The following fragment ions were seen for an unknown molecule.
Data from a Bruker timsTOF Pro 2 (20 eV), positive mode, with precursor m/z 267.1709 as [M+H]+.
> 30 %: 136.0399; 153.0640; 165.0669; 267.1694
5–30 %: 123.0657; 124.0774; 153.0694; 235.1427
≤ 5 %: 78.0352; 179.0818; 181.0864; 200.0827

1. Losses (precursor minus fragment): CH4O (methanol) to 235.1427
2. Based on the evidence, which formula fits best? C14H22N2O3
3. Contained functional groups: amide, methoxy, pyridine
4. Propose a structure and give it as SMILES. COC(CNC(=O)c1ccn(C)c(=O)c1)C(C)(C)C
